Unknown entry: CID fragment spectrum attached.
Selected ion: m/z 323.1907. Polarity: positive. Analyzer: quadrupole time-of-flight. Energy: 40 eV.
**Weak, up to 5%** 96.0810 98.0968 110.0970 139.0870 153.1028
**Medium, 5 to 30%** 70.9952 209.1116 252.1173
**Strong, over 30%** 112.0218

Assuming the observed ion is [M+H]+, M is 323.1907 - 1.0073 = 322.1834 Da.
Elemental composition C16H26N4OS (+2.1 ppm, RDBE 6), picked from 23 formulas within 10 ppm.
Candidate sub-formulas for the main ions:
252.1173 C12H18N3OS+, loss of C4H9N
209.1116 C11H17N2S+, loss of C5H10N2O
112.0218 C5H6NS+, loss of C11H21N3O
Substructures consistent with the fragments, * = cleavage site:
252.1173 *C(=O)NCC1CCN(Cc2csc(C)n2)CC1
209.1116 *CC1CCN(Cc2csc(C)n2)CC1
112.0218 *Cc1csc(C)n1
What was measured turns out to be N(CC(=C)C)C(=O)NCC1CCN(Cc2csc(C)n2)CC1, i.e. C16H26N4OS.
